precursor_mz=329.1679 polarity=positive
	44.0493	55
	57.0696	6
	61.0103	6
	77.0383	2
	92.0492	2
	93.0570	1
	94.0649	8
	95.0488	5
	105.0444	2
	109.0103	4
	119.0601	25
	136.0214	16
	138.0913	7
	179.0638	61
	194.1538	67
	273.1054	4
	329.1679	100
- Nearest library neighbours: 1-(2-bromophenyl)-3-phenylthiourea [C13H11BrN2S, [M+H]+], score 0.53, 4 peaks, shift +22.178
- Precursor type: [M+H]+
- neutral_monoisotopic_mass: 328.1609
- Formula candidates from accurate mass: C11H20N8O4 (-0.4 ppm), C19H24N2OS (-0.9 ppm), C13H23F3N2O4 (-1.1 ppm), C14H24F4N2S (+3.0 ppm); 19 CHNOPSFCl formulas within 5 ppm
- Elemental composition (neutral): C19H24N2OS
- Annotated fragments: 194.1538 C12H20NO+, 179.0638 C9H11N2S+, 136.0214 C7H6NS+, 94.0649 C6H8N+, 44.0493 C2H6N+
- Diagnostic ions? 77.0383 = phenyl; 57.0696 = butyl cation
- Please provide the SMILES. CC(C)(C)c1ccc(OCCNC(=S)Nc2ccccc2)cc1
- MS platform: Orbitrap ID-X
- Energy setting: NCE 15/20/30/60 merged
